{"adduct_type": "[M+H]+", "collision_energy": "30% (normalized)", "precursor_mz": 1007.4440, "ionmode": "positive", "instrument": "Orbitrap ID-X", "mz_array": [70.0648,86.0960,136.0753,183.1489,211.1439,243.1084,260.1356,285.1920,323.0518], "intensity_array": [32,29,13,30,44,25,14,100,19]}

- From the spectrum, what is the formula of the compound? C43H66N12O12S2
- Give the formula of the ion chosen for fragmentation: C43H67N12O12S2+
- Identify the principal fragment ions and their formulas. 285.1920 C13H25N4O3+, 86.0960 C5H12N+, 70.0648 C4H8N+
- Which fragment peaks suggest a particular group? 136.0753 = tyrosine immonium; 86.0960 = leucine/isoleucine immonium; 70.0648 = pyrrolinium (proline/pyrrolidine immonium)
- Classify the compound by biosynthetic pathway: Amino acids and Peptides > Oligopeptides
- Which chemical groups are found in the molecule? amide, lactam, phenol, primary amine, benzene ring, pyrrolidine
- Write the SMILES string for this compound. CCC(C)C1NC(=O)C(Cc2ccc(O)cc2)NC(=O)C(N)CSSCC(C(=O)N2CCCC2C(=O)NC(CC(C)C)C(=O)NCC(N)=O)NC(=O)C(CC(N)=O)NC(=O)C(CCC(N)=O)NC1=O
- Identity: oxystin
- Which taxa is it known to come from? Oxystelma esculentum
